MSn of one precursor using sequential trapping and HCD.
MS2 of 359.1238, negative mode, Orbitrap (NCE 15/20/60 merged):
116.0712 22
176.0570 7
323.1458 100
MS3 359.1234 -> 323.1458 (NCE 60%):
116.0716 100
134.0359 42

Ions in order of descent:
C13H20ClN6O4- -(ClH)-> C13H19N6O4-
adduct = [M+Cl]-
formula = C13H20N6O4
name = Valacyclovir
smiles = CC(C)C(N)C(=O)OCCOCn1cnc2c(=O)nc(N)[nH]c21
